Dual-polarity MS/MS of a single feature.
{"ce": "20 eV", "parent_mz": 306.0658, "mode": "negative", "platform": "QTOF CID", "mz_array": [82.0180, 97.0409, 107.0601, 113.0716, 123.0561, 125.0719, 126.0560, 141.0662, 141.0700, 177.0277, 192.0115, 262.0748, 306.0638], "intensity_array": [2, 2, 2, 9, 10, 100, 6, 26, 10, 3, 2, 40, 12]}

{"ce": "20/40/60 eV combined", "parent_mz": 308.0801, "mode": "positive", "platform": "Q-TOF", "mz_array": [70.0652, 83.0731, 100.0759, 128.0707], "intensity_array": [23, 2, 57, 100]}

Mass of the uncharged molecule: 307.0731 from 306.0658 as [M-H]-; 307.0728 from 308.0801 as [M+H]+.
{"formula": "C14H14ClN3O3", "fragments": "from the [M-H]- precursor, 262.0748 C13H13ClN3O-, 126.0560 C6H8NO2-, 123.0561 C6H7N2O-", "smiles": "C1CCN(Cc2nc(-c3cccc(Cl)c3)no2)C1C(=O)O", "name": "(2R)-1-{[3-(3-chlorophenyl)-1,2,4-oxadiazol-5-yl]methyl}pyrrolidine-2-carboxylic acid"}
